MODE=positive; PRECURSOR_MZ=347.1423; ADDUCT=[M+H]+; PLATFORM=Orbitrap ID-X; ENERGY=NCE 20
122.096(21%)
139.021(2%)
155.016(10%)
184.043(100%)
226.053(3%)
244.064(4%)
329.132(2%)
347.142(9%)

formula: C18H22N2O3S
smiles: Cc1ccc(S(=O)(=O)NCCC(=O)Nc2c(C)cccc2C)cc1
